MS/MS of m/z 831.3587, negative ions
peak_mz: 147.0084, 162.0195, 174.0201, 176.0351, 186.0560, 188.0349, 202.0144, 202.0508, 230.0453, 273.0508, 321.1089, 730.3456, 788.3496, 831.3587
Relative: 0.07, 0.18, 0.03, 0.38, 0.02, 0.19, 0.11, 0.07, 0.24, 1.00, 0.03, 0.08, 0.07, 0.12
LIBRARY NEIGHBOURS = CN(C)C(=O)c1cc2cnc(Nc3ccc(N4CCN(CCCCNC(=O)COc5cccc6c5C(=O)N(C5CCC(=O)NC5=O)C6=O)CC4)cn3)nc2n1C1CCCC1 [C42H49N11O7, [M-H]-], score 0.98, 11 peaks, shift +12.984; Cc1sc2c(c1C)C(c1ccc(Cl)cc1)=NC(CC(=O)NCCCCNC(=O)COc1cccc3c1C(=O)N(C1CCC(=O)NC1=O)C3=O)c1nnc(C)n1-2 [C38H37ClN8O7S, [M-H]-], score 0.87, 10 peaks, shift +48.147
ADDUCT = [M-H]-
FORMULA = C43H48N10O8
NEUTRAL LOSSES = CHNO (isocyanic acid) to 788.3496
SMILES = CC(=O)c1c(C)c2cnc(Nc3ccc(N4CCN(CCCCNC(=O)COc5cccc6c5C(=O)N(C5CCC(=O)NC5=O)C6=O)CC4)cn3)nc2n(C2CCCC2)c1=O
NAME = BSJ-03-204
INSTRUMENT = Orbitrap ID-X
COLLISION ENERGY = NCE 20/30/60 merged
